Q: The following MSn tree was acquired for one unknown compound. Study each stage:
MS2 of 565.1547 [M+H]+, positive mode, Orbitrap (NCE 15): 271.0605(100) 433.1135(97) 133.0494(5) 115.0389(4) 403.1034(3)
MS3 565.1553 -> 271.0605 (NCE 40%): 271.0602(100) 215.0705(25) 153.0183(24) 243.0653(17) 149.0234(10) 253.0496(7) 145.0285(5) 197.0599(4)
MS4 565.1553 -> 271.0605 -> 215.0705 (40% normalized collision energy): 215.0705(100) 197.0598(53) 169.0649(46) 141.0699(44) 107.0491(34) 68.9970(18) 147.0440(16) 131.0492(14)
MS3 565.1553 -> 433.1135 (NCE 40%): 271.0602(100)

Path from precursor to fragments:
C26H29O14+ -(C11H18O9)-> C15H11O5+ -(C2O2)-> C13H11O3+
C26H29O14+ -(C5H8O4)-> C21H21O10+
1. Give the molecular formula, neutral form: C26H28O14
2. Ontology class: Isoflavonoids / Isoflavonoid O-glycosides
3. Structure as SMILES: O=c1c(-c2ccc(O)cc2)coc2cc(OC3OC(COC4OCC(O)(CO)C4O)C(O)C(O)C3O)cc(O)c12
4. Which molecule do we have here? Ambocin
